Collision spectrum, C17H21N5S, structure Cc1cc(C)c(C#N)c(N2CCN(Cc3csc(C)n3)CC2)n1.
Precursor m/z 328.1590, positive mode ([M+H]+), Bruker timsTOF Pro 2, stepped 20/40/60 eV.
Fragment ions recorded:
MAJOR (30-100%):
328.1595 [C17H22N5S+] 174.1030 [C10H12N3+] 112.0220 [C5H6NS+] 70.9953
MODERATE (5-30%):
215.1295 [C12H15N4+] 148.0873 [C8H10N3+]
MINOR (0-5%):
200.1182 [C12H14N3+] 131.0609 [C8H7N2+] 285.1170 [C15H17N4S+] 155.0641 [C7H11N2S+] 147.0907 [C9H11N2+] 172.0878 [C10H10N3+] 173.0974 186.1029 [C11H12N3+] 133.0763 [C8H9N2+] 106.0660 [C7H8N+]
CCS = 184.4
